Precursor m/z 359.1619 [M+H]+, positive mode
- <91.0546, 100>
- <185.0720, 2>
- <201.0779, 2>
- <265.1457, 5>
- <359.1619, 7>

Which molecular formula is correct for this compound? C20H18N6O. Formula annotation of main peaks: 91.0546 C7H7+. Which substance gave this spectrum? 1-benzyl-N-[3-(4-methyl-4H-1,2,4-triazol-3-yl)phenyl]-1H-pyrazole-4-carboxamide. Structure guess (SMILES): Cn1cnnc1-c1cccc(NC(=O)c2cnn(Cc3ccccc3)c2)c1. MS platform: Bruker timsTOF Pro 2. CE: 40 eV. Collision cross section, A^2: 199.2.
